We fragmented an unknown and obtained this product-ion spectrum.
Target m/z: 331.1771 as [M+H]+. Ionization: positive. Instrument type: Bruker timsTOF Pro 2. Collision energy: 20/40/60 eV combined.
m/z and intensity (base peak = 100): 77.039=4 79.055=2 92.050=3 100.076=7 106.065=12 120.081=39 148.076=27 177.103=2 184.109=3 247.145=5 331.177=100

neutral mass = 330.1692
precursor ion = C17H23N4O3+
formula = C17H22N4O3
groups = amide; pyridine; morpholine
smiles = Cc1cncc(CCC(=O)N2CC(C)OC(c3nc(C)no3)C2)c1
